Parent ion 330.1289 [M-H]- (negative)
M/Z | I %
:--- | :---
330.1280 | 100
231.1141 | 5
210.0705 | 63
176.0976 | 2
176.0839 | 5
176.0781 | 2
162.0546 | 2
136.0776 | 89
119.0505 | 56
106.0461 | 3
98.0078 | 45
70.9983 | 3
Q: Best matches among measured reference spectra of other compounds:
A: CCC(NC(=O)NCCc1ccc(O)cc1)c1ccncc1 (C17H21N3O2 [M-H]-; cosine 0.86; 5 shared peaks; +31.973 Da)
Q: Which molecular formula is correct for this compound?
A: C17H21N3O2S
Q: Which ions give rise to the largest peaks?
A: 231.1141 C13H15N2O2-; 210.0705 C9H12N3OS-; 136.0776 C8H10NO-; 119.0505 C8H7O-; 98.0078 C4H4NS-
Q: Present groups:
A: phenol, urea, benzene ring, thiazole
Q: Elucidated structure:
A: Cc1csc(C(NC(=O)NCCc2ccc(O)cc2)C2CC2)n1
Q: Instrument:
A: Bruker timsTOF Pro 2
Q: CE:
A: 20 eV
Q: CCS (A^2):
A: 180.0
